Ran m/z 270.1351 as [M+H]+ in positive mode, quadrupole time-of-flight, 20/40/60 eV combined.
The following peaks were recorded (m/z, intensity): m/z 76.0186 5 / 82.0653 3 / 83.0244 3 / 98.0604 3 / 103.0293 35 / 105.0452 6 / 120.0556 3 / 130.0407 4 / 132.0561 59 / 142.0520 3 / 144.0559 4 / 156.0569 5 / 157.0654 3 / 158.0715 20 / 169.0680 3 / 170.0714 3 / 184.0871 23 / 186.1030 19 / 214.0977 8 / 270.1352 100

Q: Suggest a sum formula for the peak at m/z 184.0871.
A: C11H10N3+
Q: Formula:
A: C14H15N5O
Q: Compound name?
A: 6-[4-(3-methyl-1,2,4-oxadiazol-5-yl)piperidin-1-yl]pyridine-3-carbonitrile
Q: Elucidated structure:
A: Cc1noc(C2CCN(c3ccc(C#N)cn3)CC2)n1
